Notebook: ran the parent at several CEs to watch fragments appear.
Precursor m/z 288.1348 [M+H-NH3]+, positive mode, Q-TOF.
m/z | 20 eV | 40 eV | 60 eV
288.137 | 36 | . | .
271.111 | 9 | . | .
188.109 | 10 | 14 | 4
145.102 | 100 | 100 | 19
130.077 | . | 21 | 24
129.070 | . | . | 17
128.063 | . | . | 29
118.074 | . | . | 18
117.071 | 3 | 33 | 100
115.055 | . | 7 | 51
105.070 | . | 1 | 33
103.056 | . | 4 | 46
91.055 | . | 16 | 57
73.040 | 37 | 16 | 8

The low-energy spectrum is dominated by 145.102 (C11H13+), the high-energy spectrum by 117.071 (C9H9+).
Determine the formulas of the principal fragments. 188.109 C12H14NO+; 145.102 C11H13+; 130.077 C10H10+; 129.070 C10H9+; 128.063 C10H8+; 117.071 C9H9+; 115.055 C9H7+; 105.070 C8H9+. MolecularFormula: C15H20N4O3. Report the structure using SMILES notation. NC(=O)C(NC(=O)NCC1CCCc2ccccc21)C(N)=O. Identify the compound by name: 2-({[(1,2,3,4-tetrahydronaphthalen-1-yl)methyl]carbamoyl}amino)propanediamide.
